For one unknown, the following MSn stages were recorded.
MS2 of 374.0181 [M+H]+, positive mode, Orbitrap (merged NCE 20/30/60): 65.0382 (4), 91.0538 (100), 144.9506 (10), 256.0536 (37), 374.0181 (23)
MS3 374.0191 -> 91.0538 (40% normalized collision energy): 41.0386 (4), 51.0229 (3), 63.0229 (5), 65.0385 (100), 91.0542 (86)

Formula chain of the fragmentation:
C17H13ClN3OS2+ -(C10H6ClN3OS2)-> C7H7+
Which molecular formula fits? C17H12ClN3OS2. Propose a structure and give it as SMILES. N#Cc1c(NCc2ccccc2)sc(C(=O)c2ccc(Cl)s2)c1N.
